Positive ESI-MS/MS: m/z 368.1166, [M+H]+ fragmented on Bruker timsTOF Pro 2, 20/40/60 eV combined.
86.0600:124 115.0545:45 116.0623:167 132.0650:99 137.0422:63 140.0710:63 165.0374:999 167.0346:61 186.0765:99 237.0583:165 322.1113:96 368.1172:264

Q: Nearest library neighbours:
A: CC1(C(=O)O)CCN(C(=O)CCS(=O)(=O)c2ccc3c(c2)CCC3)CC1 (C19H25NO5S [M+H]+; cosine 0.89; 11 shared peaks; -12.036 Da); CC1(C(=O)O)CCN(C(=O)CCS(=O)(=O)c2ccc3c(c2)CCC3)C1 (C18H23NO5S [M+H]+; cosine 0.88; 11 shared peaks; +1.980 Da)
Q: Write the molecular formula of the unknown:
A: C17H21NO6S
Q: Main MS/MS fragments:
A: 322.1113 C16H20NO4S+, 237.0583 C12H13O3S+, 186.0765 C8H12NO4+, 165.0374 C9H9OS+, 140.0710 C7H10NO2+, 132.0650 C5H10NO3+, 116.0623 C9H8+, 86.0600 C4H8NO+
Q: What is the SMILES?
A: O=C(O)C1CN(C(=O)CCS(=O)(=O)c2ccc3c(c2)CCC3)CCO1
Q: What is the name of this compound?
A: 4-[3-(2,3-dihydro-1H-indene-5-sulfonyl)propanoyl]morpholine-2-carboxylic acid
